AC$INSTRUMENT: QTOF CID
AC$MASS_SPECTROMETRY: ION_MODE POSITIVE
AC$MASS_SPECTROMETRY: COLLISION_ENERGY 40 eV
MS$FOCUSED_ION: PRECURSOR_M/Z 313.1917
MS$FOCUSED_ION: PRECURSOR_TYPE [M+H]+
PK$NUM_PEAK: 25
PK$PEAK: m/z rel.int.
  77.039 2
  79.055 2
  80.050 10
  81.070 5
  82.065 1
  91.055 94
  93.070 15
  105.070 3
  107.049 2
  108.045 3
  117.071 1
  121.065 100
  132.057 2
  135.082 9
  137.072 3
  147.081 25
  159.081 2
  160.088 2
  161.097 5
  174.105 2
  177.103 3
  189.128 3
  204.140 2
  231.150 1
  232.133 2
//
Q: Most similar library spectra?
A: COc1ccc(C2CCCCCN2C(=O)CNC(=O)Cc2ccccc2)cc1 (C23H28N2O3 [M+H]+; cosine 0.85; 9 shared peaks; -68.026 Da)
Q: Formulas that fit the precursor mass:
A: C12H24N8S (-0.1 ppm), C14H27F3N2S (-0.9 ppm), C19H24N2O2 (+2.1 ppm), C14H30FO4P (-6.9 ppm); 26 CHNOPSFCl formulas within 10 ppm
Q: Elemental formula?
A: C19H24N2O2
Q: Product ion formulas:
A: 147.081 C10H11O+; 121.065 C8H9O+; 93.070 C7H9+; 91.055 C7H7+; 80.050 C5H6N+
Q: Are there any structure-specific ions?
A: 91.055 = benzyl/tropylium
Q: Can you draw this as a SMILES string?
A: COc1ccccc1CC1CCCN(C(=O)C2(C#N)CCC2)C1
Q: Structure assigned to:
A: 1-{3-[(2-methoxyphenyl)methyl]piperidine-1-carbonyl}cyclobutane-1-carbonitrile
